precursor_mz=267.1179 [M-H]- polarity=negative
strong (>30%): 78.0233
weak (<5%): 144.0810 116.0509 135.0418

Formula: C11H14F2N6. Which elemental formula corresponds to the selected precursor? C11H13F2N6-. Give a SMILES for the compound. FC1(F)CCCCC1CNc1ccc2nnnn2n1. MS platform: Bruker timsTOF Pro 2. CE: 40 eV. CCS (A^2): 159.6.
